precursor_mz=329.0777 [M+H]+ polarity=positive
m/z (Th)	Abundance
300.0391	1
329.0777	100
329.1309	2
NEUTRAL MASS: 328.0704
FORMULA: C17H16N2OS2
SMILES: CCSc1cccc(C(=O)Nc2ccc3nc(C)sc3c2)c1
INSTRUMENT: Orbitrap ID-X
COLLISION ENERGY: NCE 20%
